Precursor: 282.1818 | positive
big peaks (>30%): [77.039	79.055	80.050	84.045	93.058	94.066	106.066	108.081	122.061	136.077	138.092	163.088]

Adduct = [M+H]+
Candidate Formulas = C14H23N3O3 (+2.1 ppm), C12H28NO4P (-3.8 ppm), C8H24N7O2P (+5.7 ppm), C14H26ClF2N (+8.3 ppm); 11 CHNOPSFCl formulas within 10 ppm
Formula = C14H23N3O3
Precursor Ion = C14H24N3O3+
Groups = methoxy, tertiary amine, piperidine
Smiles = N1(CC(OC)OC)CCC(c2noc(C3CC3)n2)CC1
Instrument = Bruker timsTOF Pro 2
Collision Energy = 60 eV
Ccs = 168.0
